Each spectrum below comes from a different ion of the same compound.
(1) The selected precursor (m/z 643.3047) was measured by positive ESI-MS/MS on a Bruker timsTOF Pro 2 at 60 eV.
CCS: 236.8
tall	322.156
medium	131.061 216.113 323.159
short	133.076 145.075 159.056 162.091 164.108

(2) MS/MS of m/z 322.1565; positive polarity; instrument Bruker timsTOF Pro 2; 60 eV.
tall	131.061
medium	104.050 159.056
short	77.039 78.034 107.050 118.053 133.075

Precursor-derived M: 321.1487 from 643.3047 as [2M+H]+, 321.1492 from 322.1565 as [M+H]+.
1. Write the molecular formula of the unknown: C19H19N3O2
2. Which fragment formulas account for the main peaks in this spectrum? from the [M+H]+ precursor, 159.056 C9H7N2O+; 133.075 C8H9N2+; 131.061 C8H7N2+; 104.050 C7H6N+
3. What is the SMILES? c12ccccc1CN(C(=O)Cc1c[nH]c3ncccc13)C(C)CO2
4. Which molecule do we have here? 1-(3-methyl-2,3,4,5-tetrahydro-1,4-benzoxazepin-4-yl)-2-{1H-pyrrolo[2,3-b]pyridin-3-yl}ethan-1-one
